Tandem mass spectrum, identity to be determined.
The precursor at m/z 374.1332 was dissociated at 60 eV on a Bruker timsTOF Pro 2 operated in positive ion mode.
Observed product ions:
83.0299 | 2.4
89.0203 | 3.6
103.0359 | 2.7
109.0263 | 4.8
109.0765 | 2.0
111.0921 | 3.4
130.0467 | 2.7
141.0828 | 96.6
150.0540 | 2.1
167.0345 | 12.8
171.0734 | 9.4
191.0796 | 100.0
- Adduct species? [M+H]+
- Determine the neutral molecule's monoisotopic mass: 373.1249
- Ion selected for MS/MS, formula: C16H19F3N3O4+
- Major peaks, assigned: 191.0796 C8H10F3N2+; 167.0345 C8H7O4+; 111.0921 C6H11N2+
- Assignment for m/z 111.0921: C6H11N2+
- Product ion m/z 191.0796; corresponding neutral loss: C8H9NO4
- Identify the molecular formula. C16H18F3N3O4
- Ring/double-bond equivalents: 8
- Which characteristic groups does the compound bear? carboxylic acid; amide; furan; pyrazole; trifluoromethyl
- Top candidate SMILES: CCc1oc(C(=O)NC(c2c(C)nn(C)c2C)C(F)(F)F)cc1C(=O)O
